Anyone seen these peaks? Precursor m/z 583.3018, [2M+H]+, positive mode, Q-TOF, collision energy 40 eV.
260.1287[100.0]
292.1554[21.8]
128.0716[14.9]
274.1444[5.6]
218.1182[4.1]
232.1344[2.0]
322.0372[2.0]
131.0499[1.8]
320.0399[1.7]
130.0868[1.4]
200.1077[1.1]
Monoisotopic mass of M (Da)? 291.1471. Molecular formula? C16H21NO4. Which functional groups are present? carboxylic acid, amide, methoxy, benzene ring, pyrrolidine. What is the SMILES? COCc1cccc(CC(=O)N2CCCC2CC(=O)O)c1.
